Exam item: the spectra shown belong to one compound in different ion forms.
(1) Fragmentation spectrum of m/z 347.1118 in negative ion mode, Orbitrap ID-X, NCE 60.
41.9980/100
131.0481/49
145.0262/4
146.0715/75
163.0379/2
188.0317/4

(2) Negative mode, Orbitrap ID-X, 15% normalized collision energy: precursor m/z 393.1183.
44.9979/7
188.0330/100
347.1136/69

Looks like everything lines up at 348.1191 from 347.1118 as [M-H]-, 348.1201 from 393.1183 as [M+HCOO]- neutral.
What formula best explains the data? C17H15F3N4O
What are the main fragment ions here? from the [M-H]- precursor, 146.0715 C8H8N3-, 145.0262 C7H4F3-, 131.0481 C7H5N3-, 41.9980 CNO-
What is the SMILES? Cn1c(CCNC(=O)c2ccc(C(F)(F)F)cc2)nc2cccnc21
Putative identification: N-(2-{3-METHYL-3H-IMIDAZO[4,5-B]PYRIDIN-2-YL}ETHYL)-4-(TRIFLUOROMETHYL)BENZAMIDE
